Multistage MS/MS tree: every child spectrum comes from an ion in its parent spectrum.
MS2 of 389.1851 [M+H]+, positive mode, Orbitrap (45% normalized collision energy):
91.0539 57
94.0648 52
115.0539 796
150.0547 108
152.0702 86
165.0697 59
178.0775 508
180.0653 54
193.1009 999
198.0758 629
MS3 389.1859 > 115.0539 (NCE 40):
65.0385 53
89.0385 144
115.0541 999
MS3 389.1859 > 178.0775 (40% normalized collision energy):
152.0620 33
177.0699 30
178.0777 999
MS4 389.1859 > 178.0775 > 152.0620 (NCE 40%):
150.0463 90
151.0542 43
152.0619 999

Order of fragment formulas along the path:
C24H25N2O3+ -(C15H18N2O3)-> C9H7+
C24H25N2O3+ -(C10H15N2O3)-> C14H10+ -(C2H2)-> C12H8+
1. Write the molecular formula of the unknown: C24H24N2O3
2. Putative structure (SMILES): O=C(c1coc(C2CCOCC2)n1)N1Cc2ccccc2C(c2ccccc2)C1
3. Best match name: 2-[2-(oxan-4-yl)-1,3-oxazole-4-carbonyl]-4-phenyl-1,2,3,4-tetrahydroisoquinoline
